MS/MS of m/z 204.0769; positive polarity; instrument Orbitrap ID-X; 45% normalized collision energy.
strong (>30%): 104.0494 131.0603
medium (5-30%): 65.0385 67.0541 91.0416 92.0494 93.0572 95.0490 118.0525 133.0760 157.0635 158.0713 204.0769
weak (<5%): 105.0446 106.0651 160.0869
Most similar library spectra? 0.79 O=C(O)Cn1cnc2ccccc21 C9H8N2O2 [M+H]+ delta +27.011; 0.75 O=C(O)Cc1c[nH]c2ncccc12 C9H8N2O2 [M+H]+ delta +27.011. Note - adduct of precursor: [M+H]+. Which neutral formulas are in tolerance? C10H9N3O2 (+0.7 ppm), C5H12F3N3S (-3.8 ppm), C5H10ClN7 (+4.9 ppm); 5 CHNOPSFCl formulas within 5 ppm. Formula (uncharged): C10H9N3O2. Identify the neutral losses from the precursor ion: CO2 (carbon dioxide) to 160.0869, CH2O2 (formic acid (or H2O + CO)) to 158.0713. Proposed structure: O=C(O)c1cc2nccc(C3CC3)n2n1. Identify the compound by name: 7-cyclopropylpyrazolo[1,5-a]pyrimidine-2-carboxylic acid.
